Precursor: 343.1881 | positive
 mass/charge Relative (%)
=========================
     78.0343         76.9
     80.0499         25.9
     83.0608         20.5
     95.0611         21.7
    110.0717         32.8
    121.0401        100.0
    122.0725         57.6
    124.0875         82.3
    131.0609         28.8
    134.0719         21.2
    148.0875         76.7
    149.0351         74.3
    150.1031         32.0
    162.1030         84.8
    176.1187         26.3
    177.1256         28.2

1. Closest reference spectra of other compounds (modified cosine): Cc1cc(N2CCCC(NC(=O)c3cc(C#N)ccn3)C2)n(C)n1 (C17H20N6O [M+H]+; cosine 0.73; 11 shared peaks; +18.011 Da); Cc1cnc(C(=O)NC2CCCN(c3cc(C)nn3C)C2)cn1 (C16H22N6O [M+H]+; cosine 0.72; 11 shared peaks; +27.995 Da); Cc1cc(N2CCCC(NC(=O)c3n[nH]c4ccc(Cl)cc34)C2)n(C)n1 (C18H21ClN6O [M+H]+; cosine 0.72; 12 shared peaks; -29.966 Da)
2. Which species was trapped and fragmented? [M+H]+
3. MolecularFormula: C17H22N6O2
4. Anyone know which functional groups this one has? amide, pyridine, piperidine, pyrazole
5. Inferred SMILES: c1cc(C(N)=O)ncc1C(=O)NC1CCCN(c2cc(C)nn2C)C1
6. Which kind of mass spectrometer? Bruker timsTOF Pro 2
7. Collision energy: 60 eV
8. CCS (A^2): 186.6
